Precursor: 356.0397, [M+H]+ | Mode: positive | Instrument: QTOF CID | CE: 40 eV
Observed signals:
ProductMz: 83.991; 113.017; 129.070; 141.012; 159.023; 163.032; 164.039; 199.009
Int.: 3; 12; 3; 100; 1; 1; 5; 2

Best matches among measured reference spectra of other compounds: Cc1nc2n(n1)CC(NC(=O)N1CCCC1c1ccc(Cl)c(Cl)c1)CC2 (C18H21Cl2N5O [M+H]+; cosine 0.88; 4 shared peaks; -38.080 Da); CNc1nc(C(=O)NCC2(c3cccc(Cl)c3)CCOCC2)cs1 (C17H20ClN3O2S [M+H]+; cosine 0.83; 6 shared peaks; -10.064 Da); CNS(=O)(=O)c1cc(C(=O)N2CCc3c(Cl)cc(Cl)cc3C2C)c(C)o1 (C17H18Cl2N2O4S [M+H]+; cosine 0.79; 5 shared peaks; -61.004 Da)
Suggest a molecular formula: C15H15Cl2N3OS
What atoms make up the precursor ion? C15H16Cl2N3OS+
Canonical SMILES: CNc1nc(C(=O)N2CCc3cc(Cl)c(Cl)cc3C2C)cs1
